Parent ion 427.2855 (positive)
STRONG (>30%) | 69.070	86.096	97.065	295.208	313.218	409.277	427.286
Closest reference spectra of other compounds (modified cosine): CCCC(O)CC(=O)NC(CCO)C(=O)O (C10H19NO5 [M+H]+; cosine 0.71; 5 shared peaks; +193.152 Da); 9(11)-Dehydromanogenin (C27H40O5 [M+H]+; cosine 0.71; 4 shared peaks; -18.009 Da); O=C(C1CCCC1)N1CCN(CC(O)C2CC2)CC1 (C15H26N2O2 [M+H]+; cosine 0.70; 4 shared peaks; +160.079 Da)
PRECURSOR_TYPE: [M+H]+
Molecular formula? C27H38O4
Fragment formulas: 409.277 C27H37O3+, 313.218 C21H29O2+, 295.208 C21H27O+
What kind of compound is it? Lipids and lipid-like molecules > Prenol lipids
NP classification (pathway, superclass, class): Terpenoids > Steroids
Resolved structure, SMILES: C1(=O)CC2C(CCC3=CC(=O)CCC32C)C2CC3OC4(CCC(C)CO4)C(C)C3C12C
Compound: (25R)-Spirost-4-ene-3,12-dione
Which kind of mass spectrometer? Orbitrap ID-X
Energy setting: NCE 30
